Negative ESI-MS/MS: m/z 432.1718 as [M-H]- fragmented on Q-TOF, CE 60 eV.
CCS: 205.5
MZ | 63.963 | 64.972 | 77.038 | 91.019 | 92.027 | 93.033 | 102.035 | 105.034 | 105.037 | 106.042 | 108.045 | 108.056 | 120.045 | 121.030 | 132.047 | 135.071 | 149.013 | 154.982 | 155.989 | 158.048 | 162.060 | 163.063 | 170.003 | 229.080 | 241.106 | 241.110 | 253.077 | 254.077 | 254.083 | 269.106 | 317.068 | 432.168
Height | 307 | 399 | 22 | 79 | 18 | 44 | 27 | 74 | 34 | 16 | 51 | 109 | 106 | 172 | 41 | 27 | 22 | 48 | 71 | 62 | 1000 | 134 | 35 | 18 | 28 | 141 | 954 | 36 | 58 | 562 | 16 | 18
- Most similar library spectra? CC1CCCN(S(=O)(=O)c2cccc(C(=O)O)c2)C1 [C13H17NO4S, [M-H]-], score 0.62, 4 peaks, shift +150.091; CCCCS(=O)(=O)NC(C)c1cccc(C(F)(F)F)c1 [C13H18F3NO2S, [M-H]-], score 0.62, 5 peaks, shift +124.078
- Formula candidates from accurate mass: C20H24F5N3O2 (+0.5 ppm), C20H33ClFN3S2 (+0.5 ppm), C20H27N5O4S (+1.6 ppm), C19H29ClF5NO2 (-3.7 ppm), C20H28ClN7S (-5.7 ppm); 155 CHNOPSFCl formulas within 10 ppm
- Empirical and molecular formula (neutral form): C20H27N5O4S
- Which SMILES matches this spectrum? O(C)c1ccc(C(=O)NCc2nnc3n2CCC3)cc1S(=O)(=O)N1CCCCC1C
